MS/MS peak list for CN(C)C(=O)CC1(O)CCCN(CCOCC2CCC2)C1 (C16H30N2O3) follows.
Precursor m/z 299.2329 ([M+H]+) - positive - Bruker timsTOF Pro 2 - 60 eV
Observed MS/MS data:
{"mz": [72.044, 79.054, 94.065, 96.081, 109.089, 110.096, 122.097, 124.112, 138.091, 140.108, 180.139, 208.170],
 "abundance": [35, 22, 23, 100, 24, 51, 43, 23, 35, 22, 70, 40],
 "annotation": ["C3H6NO+", "C6H7+", "C6H8N+", "C6H10N+", "C7H11N+", "C7H12N+", "C8H12N+", "C8H14N+", "C8H12NO+", "C8H14NO+", "C11H18NO+", "C13H22NO+"]}
Collision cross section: 173.9
